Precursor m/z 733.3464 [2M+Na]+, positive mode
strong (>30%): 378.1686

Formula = C21H25NO4
Fragments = 378.1686 C21H25NNaO4+
Instrument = Bruker timsTOF Pro 2
Collision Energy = 20 eV
Ccs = 266.0
